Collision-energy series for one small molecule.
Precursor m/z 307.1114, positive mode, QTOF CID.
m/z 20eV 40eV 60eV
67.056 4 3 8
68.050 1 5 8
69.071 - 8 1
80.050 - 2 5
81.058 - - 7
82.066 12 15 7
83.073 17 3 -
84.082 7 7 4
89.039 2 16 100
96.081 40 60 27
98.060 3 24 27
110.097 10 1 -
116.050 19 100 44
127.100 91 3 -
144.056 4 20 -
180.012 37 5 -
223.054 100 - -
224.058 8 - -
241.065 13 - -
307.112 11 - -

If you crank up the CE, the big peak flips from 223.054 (C10H11N2O2S+) to 89.039 (C7H5+).
adduct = [M+H]+
formula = C15H18N2O3S
smiles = Cc1cc(S(=O)(=O)N2CCOCC3(CC3)C2)ccc1C#N
